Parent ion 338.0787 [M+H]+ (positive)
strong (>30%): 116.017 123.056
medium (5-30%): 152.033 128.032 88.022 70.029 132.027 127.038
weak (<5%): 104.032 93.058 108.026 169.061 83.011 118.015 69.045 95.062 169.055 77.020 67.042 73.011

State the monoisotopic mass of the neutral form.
337.0708
Possible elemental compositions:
C14H12FN3O6 (+1.2 ppm), C12H14F3N3O3S (+1.9 ppm), C10H18ClF2NO7 (-7.6 ppm), C8H16ClF3N5O2P (+9.5 ppm); 94 CHNOPSFCl formulas within 10 ppm
What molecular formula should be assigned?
C12H14F3N3O3S
Label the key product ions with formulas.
123.056 C6H7N2O+, 88.022 C3H6NS+, 83.011 C2H2F3+, 69.045 C3H5N2+
Translate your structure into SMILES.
C(COCC(F)(F)F)c1noc(CCn2c(C)csc2=O)n1
MS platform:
Bruker timsTOF Pro 2
Energy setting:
60 eV
Collision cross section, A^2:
163.1
